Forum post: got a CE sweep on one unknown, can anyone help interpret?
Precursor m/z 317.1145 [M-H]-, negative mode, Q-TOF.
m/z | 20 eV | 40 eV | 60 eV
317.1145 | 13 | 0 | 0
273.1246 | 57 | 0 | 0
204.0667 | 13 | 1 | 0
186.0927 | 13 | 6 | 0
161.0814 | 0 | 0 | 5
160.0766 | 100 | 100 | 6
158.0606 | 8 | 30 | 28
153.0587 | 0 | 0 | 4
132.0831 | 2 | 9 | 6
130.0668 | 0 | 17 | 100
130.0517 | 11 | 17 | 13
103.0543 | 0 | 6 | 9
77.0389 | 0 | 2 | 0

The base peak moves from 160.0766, C10H10NO-, at the lowest energy to 130.0668, C9H8N-, at the highest.
Identify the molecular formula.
C16H18N2O5
Resolved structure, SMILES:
CN1C(=O)CC(C(=O)N2CCOCC2C(=O)O)c2ccccc21
